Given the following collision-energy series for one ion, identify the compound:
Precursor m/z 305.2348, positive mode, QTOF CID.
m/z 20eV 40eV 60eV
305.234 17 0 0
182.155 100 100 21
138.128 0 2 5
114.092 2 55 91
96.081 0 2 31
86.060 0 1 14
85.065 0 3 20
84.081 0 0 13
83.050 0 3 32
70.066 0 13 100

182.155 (C11H20NO+) dominates at low energy and 70.066 (C4H8N+) at high energy.
1. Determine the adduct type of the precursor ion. [M+H]+
2. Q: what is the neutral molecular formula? C17H28N4O
3. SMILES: Cn1c(CN(CC2CCCO2)C2CCCC2)nnc1C1CC1
